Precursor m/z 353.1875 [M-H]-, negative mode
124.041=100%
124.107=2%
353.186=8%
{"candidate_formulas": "C12H28FN6O3P (+0.9 ppm), C21H26N2O3 (+1.2 ppm), C19H28F2N2S (+1.8 ppm), C18H27FN2O4 (-2.0 ppm), C18H36Cl2S (+9.3 ppm); 44 CHNOPSFCl formulas within 10 ppm", "formula": "C21H26N2O3", "fragments": "124.041 C6H6NO2-", "smiles": "Cc1ccc(C2CCCCN2C(=O)CCn2c(C)cc(O)cc2=O)cc1", "instrument": "Bruker timsTOF Pro 2", "collision_energy": "20 eV", "ccs": "190.3"}
